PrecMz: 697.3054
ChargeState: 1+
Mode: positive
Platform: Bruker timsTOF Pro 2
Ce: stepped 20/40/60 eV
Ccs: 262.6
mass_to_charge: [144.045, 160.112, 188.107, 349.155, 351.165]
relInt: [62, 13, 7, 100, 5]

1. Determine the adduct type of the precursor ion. [2M+H]+
2. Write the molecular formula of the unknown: C21H20N2O3
3. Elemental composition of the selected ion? C42H41N4O6+
4. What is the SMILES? O=C(c1cccc2cc[nH]c12)N1CCC(C(=O)O)(c2ccccc2)CC1
5. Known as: 1-(1H-indole-7-carbonyl)-4-phenylpiperidine-4-carboxylic acid
